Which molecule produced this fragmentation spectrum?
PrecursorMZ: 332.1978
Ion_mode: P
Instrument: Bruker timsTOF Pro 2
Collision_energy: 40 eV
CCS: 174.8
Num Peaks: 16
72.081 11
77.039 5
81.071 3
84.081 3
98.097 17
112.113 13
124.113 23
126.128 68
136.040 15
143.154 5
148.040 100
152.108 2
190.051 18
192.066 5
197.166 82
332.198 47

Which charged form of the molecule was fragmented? [M+H]+
Provide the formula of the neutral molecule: C18H25N3O3
Propose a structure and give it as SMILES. CCN1CCCC(CNC(=O)CCn2c(=O)oc3ccccc32)C1
